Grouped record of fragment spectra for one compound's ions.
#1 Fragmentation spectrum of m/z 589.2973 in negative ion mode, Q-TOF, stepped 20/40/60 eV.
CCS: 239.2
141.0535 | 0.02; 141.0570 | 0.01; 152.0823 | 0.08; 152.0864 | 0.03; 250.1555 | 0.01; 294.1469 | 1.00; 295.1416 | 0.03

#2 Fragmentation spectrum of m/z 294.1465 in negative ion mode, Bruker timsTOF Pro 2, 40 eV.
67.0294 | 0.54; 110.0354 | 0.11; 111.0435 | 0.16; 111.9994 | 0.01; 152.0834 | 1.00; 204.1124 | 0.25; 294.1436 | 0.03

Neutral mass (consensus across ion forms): 295.1523 from 589.2973 as [2M-H]-, 295.1538 from 294.1465 as [M-H]-
- Assigned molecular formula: C14H21N3O4
- Fragment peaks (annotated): from the [M-H]- precursor, 204.1124 C11H14N3O-; 152.0834 C7H10N3O-; 111.0435 C6H7O2-; 110.0354 C4H4N3O-; 67.0294 C3H3N2-
- Annotation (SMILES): CC(C)n1nccc1C(=O)NC1(CC(=O)O)CCOCC1
